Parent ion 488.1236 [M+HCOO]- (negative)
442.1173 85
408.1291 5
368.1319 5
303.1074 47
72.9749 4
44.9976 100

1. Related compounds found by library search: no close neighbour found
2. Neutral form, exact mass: 443.1250
3. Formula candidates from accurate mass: C22H28Cl2FNOS (+0.3 ppm), C15H28Cl2N5O4P (-0.4 ppm), C21H22FN5OS2 (+0.9 ppm); 127 CHNOPSFCl formulas within 5 ppm
4. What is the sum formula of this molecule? C21H22FN5OS2
5. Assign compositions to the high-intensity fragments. 442.1173 C21H21FN5OS2-, 303.1074 C15H16FN4S-, 72.9749 C2HOS-
6. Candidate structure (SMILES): c1csc(CNC(=O)CSc2cc(N3CCN(c4ccccc4F)CC3)ncn2)c1
7. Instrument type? Orbitrap ID-X
8. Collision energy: NCE 20%
